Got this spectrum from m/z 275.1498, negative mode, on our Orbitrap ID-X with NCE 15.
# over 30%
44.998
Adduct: [M+HCOO]-
Candidate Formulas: C12H22O4 (-0.9 ppm), C13H23FS (+5.0 ppm)
Formula: C12H22O4
Fragments: 44.998 CHO2-
Rdbe: 2
